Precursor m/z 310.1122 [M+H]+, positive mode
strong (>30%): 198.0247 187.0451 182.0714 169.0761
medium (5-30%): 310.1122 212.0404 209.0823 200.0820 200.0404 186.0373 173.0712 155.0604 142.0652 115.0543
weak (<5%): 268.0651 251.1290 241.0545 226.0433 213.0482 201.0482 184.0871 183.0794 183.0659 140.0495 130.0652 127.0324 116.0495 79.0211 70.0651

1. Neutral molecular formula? C16H15N5S
2. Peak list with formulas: 142.0652 C10H8N+; 130.0652 C9H8N+
3. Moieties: benzene ring, pyridine
4. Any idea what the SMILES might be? Cc1cc(-c2nn3c(C(C)C)nnc3s2)c2ccccc2n1
5. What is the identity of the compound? 2-methyl-4-[3-(propan-2-yl)[1,2,4]triazolo[3,4-b][1,3,4]thiadiazol-6-yl]quinoline
6. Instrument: Orbitrap ID-X
7. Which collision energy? NCE 45
